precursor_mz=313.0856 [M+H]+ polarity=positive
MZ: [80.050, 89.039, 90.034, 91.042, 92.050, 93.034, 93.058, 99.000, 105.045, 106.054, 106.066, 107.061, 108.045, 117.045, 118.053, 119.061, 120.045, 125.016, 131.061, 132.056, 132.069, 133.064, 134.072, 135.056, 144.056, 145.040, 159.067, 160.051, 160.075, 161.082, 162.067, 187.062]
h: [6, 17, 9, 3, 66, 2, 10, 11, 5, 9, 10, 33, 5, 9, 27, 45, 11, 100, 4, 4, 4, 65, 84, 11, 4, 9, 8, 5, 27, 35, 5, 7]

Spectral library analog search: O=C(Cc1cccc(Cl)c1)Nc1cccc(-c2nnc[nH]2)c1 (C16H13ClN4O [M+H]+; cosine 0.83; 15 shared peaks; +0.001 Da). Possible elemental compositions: C16H13ClN4O (+1.7 ppm), C8H17ClF4N4S (-4.9 ppm), C11H13FN6O2S (-6.9 ppm); 70 CHNOPSFCl formulas within 10 ppm. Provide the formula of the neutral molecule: C16H13ClN4O. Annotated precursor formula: C16H14ClN4O+. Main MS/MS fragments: 161.082 C8H9N4+, 125.016 C7H6Cl+, 120.045 C7H6NO+, 92.050 C6H6N+, 89.039 C7H5+. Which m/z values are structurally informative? 125.016 = chlorobenzyl. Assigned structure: O=C(Cc1cccc(Cl)c1)Nc1ccc(-c2nnc[nH]2)cc1. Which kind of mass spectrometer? Bruker timsTOF Pro 2. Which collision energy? 60 eV. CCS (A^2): 182.1.
